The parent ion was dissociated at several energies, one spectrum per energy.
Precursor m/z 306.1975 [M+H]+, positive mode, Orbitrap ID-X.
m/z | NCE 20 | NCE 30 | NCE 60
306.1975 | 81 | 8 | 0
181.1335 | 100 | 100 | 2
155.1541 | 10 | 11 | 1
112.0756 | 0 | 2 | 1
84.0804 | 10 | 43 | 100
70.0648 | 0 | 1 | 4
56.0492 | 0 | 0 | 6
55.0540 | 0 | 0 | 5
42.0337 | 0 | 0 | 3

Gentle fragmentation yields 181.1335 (C10H17N2O+) as the main ion, while stronger fragmentation makes 84.0804 (C5H10N+) the main ion.
{"formula": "C17H24FN3O", "smiles": "Cc1c(F)cccc1NC(=O)N1CCC(CN2CCCC2)C1"}
